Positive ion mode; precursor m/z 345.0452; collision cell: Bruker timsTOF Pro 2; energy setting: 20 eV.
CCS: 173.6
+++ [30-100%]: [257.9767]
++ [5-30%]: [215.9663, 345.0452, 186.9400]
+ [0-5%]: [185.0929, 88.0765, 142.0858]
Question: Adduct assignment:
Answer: [M+H]+
Question: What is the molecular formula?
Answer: C13H17BrN2O4
Question: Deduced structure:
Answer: Cc1cc(Br)oc1C(=O)NCCC(=O)N1CCOCC1
